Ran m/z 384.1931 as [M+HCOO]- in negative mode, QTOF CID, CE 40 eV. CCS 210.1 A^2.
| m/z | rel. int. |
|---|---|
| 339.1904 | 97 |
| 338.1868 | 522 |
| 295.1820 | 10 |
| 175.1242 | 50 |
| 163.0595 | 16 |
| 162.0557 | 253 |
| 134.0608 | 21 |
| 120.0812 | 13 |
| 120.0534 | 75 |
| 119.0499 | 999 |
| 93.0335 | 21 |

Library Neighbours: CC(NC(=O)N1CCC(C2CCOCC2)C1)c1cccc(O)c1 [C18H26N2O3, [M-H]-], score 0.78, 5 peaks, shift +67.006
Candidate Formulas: C20H25N3O2 (+0.6 ppm), C15H26ClN7 (+3.2 ppm), C13H22FN9O (+5.2 ppm); 28 CHNOPSFCl formulas within 10 ppm
Formula: C20H25N3O2
Precursor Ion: C21H26N3O4-
Fragments: 338.1868 C20H24N3O2-; 175.1242 C11H15N2-; 162.0557 C9H8NO2-; 119.0499 C8H7O-
Neutral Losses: CH2O2 (formic acid from the adduct) to 338.1868
Smiles: Cc1cccc(N2CCN(C(=O)NC(C)c3cccc(O)c3)CC2)c1
